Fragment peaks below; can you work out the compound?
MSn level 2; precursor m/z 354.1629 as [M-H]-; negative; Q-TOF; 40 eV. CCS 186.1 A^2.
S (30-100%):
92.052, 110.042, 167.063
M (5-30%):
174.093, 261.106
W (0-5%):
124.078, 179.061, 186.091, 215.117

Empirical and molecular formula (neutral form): C20H22FN3O2. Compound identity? 1-{[(4-fluorophenyl)carbamoyl]methyl}-N-phenylpiperidine-4-carboxamide. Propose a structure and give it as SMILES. N(C(=O)C1CCN(CC(=O)Nc2ccc(F)cc2)CC1)c1ccccc1.
